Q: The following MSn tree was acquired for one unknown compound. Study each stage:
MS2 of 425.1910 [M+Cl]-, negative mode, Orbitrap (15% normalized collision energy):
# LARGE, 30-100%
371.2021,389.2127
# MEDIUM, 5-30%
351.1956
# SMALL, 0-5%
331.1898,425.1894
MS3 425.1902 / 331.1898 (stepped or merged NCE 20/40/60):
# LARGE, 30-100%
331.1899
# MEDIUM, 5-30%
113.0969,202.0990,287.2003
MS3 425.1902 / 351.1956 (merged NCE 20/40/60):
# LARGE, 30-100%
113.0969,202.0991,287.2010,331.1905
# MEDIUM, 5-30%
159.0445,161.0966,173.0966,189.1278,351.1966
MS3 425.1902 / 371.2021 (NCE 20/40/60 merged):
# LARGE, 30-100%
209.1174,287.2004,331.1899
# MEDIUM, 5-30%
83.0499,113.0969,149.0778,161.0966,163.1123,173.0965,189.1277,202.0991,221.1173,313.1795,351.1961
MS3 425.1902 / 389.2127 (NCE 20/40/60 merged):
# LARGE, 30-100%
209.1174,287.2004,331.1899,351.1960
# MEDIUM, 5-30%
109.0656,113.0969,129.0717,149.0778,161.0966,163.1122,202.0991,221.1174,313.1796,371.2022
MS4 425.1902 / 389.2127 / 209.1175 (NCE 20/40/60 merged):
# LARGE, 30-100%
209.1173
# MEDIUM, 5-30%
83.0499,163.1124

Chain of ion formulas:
C20H32ClF2O5-, minus ClF2H5O gives C20H27O4-
C20H32ClF2O5-, minus ClH3O gives C20H29F2O4-
C20H32ClF2O5-, minus ClH gives C20H31F2O5-, minus C8H14F2O2 gives C12H17O3-
Based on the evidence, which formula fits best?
C20H32F2O5
Structure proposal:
C(CCCCCC(=O)O)C1C(=O)CC(O)C1CCC(=O)C(F)(F)CCCC
Which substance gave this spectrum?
Prostan-1-oic acid, 16,16-difluoro-11-hydroxy-9,15-dioxo-, (11alpha)-
